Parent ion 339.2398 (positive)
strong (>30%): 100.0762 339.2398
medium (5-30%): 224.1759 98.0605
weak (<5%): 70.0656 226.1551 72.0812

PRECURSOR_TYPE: [M+H]+
MolecularFormula: C17H30N4O3
Fragment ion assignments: 224.1759 C12H22N3O+; 100.0762 C5H10NO+; 98.0605 C5H8NO+; 70.0656 C4H8N+
Identify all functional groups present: amide, tertiary amine, piperidine, piperazine, morpholine
Proposed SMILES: N1(CC(=O)N2CCN(CC(=O)N3CCCCC3)CC2)CCOCC1
Which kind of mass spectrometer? Bruker timsTOF Pro 2
Collision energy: stepped 20/40/60 eV
Collision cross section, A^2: 180.4
